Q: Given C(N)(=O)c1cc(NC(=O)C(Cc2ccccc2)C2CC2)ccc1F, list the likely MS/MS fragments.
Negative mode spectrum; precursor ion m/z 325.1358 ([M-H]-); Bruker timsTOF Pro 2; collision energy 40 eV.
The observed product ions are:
idx	m/e	intensity (%)
1	325.1360	15
2	282.1303	13
3	190.0668	3
4	153.0473	100
5	148.0571	2
6	110.0416	51
CCS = 182.3
